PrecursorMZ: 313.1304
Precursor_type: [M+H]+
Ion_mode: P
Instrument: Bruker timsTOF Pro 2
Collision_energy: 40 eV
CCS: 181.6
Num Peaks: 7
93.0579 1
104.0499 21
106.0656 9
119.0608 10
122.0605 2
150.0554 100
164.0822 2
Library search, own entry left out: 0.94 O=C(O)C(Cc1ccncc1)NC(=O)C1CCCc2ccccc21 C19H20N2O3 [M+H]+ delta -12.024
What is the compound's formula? C16H16N4O3
For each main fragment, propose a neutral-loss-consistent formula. 150.0554 C8H8NO2+; 119.0608 C7H7N2+; 104.0499 C7H6N+
Assign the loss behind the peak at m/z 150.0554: C8H9N3O
Which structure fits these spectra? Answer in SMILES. n1c(C(=O)NC(Cc2ccncc2)C(=O)O)ccnc1C1CC1
